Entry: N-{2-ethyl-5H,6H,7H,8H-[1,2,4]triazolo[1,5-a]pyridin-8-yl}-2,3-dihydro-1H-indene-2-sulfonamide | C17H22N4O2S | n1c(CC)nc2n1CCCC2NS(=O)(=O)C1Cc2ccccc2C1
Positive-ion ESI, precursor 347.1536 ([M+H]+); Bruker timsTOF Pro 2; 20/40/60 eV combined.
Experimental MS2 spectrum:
347.154,100 / 150.103,93 / 117.071,43 / 115.055,22 / 213.081,13 / 91.055,10 / 68.050,8 / 83.061,6
CCS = 178.0
